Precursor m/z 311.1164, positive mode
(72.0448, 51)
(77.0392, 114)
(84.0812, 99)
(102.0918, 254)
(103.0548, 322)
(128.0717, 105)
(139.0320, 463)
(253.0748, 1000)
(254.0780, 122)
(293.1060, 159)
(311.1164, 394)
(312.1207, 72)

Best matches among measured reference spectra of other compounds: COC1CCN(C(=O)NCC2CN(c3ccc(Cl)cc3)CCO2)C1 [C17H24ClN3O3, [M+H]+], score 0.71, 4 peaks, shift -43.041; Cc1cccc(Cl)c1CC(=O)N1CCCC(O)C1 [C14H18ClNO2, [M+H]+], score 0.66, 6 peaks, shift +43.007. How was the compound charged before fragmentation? [M+H]+. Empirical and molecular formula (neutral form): C15H19ClN2O3. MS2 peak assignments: 293.1060 C15H18ClN2O2+, 253.0748 C12H14ClN2O2+, 139.0320 C8H8Cl+, 103.0548 C8H7+, 102.0918 C5H12NO+. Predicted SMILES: CC1CN(C(=O)C(=O)NCCc2ccccc2Cl)CCO1. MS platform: Bruker timsTOF Pro 2. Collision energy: stepped 20/40/60 eV. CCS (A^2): 167.4.
